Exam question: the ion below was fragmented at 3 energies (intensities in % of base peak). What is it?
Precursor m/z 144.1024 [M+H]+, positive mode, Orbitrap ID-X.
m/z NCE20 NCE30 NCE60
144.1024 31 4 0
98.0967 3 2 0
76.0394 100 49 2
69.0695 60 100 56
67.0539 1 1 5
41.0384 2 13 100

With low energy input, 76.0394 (C2H6NO2+) is the prominent product ion; with high energy input, 41.0384 (C3H5+) is.
Question: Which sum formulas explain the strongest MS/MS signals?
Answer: 76.0394 C2H6NO2+; 69.0695 C5H9+; 41.0384 C3H5+
Question: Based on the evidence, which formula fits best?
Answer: C7H13NO2
Question: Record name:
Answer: 2-(cyclopentylamino)acetic acid
Question: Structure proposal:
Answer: O=C(O)CNC1CCCC1
